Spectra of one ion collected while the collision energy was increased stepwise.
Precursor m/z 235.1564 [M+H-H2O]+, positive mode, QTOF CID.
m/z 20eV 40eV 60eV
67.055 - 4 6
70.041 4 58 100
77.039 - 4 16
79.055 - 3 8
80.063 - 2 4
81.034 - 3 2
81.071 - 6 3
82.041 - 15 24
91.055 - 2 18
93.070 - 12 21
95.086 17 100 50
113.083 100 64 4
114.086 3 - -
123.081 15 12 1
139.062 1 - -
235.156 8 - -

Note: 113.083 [C4H9N4+] is the top peak at low CE, replaced by 70.041 [C2H4N3+] once the energy is high.
{"formula": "C12H20N4O2", "smiles": "CN(Cc1nnc[nH]1)C(=O)CC1(O)CCCCC1"}
